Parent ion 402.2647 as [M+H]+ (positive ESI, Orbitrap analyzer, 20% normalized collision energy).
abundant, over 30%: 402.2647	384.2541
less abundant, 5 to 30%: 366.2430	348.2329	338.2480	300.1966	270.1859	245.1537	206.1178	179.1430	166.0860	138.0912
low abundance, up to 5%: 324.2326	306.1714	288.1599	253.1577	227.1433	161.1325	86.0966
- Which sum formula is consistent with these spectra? C24H35NO4
- Known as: Aspochalasin D
- In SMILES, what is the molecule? CC1=CC2C=C(C)C(C)C3C(CC(C)C)NC(=O)C23C(=O)C=CC(O)C(O)CC1
